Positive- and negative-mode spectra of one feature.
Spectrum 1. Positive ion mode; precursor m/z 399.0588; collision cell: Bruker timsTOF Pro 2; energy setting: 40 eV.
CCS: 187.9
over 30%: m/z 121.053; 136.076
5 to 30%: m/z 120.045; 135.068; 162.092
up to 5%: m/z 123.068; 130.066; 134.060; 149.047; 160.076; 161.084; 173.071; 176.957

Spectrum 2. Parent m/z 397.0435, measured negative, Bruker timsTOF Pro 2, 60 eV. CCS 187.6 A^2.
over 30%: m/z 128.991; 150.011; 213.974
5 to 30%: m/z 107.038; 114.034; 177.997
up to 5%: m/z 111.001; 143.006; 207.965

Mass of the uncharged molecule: 398.0515 from 399.0588 as [M+H]+, 398.0508 from 397.0435 as [M-H]-.
{"formula": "C17H16ClFN2O4S", "fragments": "from the [M+H]+ precursor, 176.957 C6H3ClFOS+; 136.076 C8H10NO+; 134.060 C8H8NO+; 120.045 C7H6NO+", "smiles": "COc1ccccc1N1CCC(NS(=O)(=O)c2cc(Cl)ccc2F)C1=O", "name": "5-chloro-2-fluoro-N-[1-(2-methoxyphenyl)-2-oxopyrrolidin-3-yl]benzene-1-sulfonamide"}
